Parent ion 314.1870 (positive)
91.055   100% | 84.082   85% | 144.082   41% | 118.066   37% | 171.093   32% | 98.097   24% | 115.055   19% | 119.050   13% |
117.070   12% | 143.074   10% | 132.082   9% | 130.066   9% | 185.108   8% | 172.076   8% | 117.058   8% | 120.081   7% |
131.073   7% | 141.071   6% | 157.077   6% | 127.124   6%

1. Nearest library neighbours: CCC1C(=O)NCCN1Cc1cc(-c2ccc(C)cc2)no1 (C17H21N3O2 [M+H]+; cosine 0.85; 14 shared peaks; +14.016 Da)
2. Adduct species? [M+H]+
3. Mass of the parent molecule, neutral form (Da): 313.1790
4. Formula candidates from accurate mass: C9H25FN7O2P (+1.9 ppm), C18H23N3O2 (+2.2 ppm), C15H27ClF3N (+4.2 ppm), C15H27N3O2S (-8.5 ppm); 25 CHNOPSFCl formulas within 10 ppm
5. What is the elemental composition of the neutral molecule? C18H23N3O2
6. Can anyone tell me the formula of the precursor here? C18H24N3O2+
7. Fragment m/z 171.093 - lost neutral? C7H13NO2
8. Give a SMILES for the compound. c1(-c2cc(CN3CCNC(=O)C3C(C)C)on2)ccc(C)cc1
9. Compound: 4-{[3-(4-methylphenyl)-1,2-oxazol-5-yl]methyl}-3-(propan-2-yl)piperazin-2-one
10. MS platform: Bruker timsTOF Pro 2
11. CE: 60 eV
12. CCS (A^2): 183.6
